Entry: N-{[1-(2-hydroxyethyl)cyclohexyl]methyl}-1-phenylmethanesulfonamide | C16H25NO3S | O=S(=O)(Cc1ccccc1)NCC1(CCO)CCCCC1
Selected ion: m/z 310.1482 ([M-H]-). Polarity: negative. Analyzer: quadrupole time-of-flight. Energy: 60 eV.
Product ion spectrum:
# mid [5-30%]
91.982
# high [>30%]
63.963 64.971
CCS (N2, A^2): 174.3
